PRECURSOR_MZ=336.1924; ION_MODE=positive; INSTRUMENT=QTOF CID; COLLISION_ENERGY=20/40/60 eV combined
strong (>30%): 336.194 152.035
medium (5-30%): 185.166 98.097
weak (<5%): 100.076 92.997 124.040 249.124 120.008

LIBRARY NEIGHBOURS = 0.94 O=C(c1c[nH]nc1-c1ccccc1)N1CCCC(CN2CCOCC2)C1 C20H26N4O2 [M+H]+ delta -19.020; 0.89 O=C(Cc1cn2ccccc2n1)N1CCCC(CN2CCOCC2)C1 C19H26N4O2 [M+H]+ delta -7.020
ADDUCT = [M+H]+
NEUTRAL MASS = 335.1845
FORMULA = C17H25N3O4
SMILES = COc1cc(=O)[nH]cc1C(=O)N1CCCC(CN2CCOCC2)C1
